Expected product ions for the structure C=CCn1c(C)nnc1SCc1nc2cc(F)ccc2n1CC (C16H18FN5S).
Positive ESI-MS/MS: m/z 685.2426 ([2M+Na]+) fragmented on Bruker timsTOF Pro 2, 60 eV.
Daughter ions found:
mz,intensity,formula
354.116,100,C16H18FN5NaS+
162.010,23,C5H5N3NaS+
167.114,5,
162.005,3,
207.035,3,
163.007,2,
